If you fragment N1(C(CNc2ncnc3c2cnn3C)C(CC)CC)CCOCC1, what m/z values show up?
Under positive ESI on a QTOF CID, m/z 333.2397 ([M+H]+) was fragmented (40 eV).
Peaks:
97.1025|4
100.0763|32
133.0515|8
150.0781|35
162.0782|100
176.0941|24
246.1716|34
CCS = 180.5
